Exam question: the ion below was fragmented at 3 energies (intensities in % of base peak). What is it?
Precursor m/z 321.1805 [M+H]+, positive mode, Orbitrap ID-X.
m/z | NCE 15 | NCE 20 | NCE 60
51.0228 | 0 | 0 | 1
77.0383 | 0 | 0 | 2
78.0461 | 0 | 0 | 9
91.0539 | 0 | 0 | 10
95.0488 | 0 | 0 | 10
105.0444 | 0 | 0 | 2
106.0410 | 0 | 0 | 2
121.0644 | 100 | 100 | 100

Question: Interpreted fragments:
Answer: 121.0644 C8H9O+; 95.0488 C6H7O+
Question: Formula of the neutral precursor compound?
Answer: C17H24N2O4
Question: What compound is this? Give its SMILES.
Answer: COc1ccc(COCC(=O)N2CCCC2C(=O)N(C)C)cc1
